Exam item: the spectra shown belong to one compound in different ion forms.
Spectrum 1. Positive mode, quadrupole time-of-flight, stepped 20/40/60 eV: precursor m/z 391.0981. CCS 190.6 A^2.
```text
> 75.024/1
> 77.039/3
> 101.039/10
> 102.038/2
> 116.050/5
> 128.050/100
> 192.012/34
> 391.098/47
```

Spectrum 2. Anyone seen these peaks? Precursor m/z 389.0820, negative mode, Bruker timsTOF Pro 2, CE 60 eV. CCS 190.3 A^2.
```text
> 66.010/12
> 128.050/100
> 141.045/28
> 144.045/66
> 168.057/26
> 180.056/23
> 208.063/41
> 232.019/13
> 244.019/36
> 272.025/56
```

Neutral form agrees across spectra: 390.0908 from 391.0981 as [M+H]+; 390.0893 from 389.0820 as [M-H]-.
Formula	C19H14N6O2S
Fragments	from the [M+H]+ precursor, 192.012 C9H6NO2S+, 128.050 C9H6N+, 116.050 C8H6N+, 101.039 C8H5+, 77.039 C6H5+
Name	N-{1-[(4-cyanophenyl)methyl]-1H-1,2,4-triazol-3-yl}quinoline-8-sulfonamide
Smiles	c1cc(Cn2cnc(NS(=O)(=O)c3cccc4cccnc34)n2)ccc1C#N
